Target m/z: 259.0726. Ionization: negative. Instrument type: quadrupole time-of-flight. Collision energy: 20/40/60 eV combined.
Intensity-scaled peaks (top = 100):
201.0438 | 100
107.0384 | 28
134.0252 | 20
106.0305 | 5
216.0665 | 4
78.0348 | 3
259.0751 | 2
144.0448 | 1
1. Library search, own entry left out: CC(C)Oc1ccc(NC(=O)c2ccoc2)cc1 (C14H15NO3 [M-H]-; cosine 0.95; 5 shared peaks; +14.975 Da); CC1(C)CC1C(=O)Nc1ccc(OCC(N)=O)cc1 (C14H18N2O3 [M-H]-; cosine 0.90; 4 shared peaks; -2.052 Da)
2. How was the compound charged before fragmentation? [M-H]-
3. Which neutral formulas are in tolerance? C13H12N2O4 (+0.7 ppm), C10H19ClF2OS (-5.6 ppm), C11H17FN2S2 (-7.1 ppm); 27 CHNOPSFCl formulas within 10 ppm
4. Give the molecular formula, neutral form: C13H12N2O4
5. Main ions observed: 216.0665 C12H10NO3-; 201.0438 C11H7NO3-; 134.0252 C7H4NO2-; 107.0384 C6H5NO-; 106.0305 C6H4NO-; 78.0348 C5H4N-
6. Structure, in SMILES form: NC(=O)COc1ccc(NC(=O)c2ccoc2)cc1
